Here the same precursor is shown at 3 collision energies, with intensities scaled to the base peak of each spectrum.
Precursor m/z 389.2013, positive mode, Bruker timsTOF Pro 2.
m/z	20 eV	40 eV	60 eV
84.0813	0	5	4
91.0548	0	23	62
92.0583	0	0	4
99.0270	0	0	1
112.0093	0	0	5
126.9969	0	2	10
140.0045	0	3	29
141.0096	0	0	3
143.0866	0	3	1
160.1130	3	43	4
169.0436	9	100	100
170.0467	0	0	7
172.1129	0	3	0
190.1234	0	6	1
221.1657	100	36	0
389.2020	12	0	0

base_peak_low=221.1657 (C13H21N2O+); base_peak_high=169.0436 (C7H9N2OS+)
Adduct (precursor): [M+H]+. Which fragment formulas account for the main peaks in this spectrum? 221.1657 C13H21N2O+, 169.0436 C7H9N2OS+, 160.1130 C11H14N+, 140.0045 C5H4N2OS+, 126.9969 C4H3N2OS+, 91.0548 C7H7+. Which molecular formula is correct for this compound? C20H28N4O2S. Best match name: 1-[(1-benzyl-3-hydroxypyrrolidin-3-yl)methyl]-1-methyl-3-(5-propyl-1,3-thiazol-2-yl)urea. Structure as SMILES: CCCc1cnc(NC(=O)N(C)CC2(O)CCN(Cc3ccccc3)C2)s1.
